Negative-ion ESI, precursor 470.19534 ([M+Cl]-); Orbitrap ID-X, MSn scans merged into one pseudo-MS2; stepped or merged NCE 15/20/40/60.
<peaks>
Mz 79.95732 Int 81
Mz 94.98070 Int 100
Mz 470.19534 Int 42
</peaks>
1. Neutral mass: 435.2270
2. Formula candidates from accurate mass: C18H36F3NO5S (-1.6 ppm), C24H29N5O3 (-2.5 ppm), C19H32F3N5OS (-4.7 ppm), C20H33N7S2 (+4.7 ppm); 49 CHNOPSFCl formulas within 5 ppm
3. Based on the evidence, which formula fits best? C24H29N5O3
